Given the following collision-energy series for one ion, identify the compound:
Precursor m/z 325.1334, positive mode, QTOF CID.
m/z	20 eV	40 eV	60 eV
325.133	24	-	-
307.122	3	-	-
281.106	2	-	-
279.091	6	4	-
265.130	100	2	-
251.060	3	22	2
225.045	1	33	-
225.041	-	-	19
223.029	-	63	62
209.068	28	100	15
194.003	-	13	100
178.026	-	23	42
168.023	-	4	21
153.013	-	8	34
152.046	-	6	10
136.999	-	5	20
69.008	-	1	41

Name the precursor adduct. [M+H]+
Formula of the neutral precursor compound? C14H20N4O3S
Compound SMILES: C(O)CSc1nc(C)nc2c1c(=O)n(C)c(=O)n2CC(C)C
